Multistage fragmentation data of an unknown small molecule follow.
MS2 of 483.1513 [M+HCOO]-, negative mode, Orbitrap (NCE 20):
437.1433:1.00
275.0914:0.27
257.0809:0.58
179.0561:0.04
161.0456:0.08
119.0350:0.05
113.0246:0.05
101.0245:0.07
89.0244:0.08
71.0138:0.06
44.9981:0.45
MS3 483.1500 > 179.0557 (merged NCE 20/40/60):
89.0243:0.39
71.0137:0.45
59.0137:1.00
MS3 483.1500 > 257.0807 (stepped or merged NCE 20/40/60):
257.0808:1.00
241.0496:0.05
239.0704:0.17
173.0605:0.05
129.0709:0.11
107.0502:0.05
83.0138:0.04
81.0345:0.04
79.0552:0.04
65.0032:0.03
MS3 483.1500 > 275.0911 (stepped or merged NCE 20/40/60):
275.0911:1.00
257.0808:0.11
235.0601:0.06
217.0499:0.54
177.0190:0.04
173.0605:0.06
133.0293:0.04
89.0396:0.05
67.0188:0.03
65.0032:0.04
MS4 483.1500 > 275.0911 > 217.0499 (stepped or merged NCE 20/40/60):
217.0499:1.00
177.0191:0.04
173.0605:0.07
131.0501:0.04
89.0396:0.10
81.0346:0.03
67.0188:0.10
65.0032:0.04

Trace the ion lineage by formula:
C22H27O12- -(C16H16O6)-> C6H11O6-
C22H27O12- -(C7H14O8)-> C15H13O4-
C22H27O12- -(C7H12O7)-> C15H15O5- -(C3H6O)-> C12H9O4-
FORMULA	C21H26O10
CLASS	Benzopyrans / 1-benzopyrans
SMILES	Cc1cc(=O)c2c(O)c3c(cc2o1)OC(C(C)(C)OC1OC(CO)C(O)C(O)C1O)C3
NAME	Monnieriside g
REPORTED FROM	Cnidium monnieri
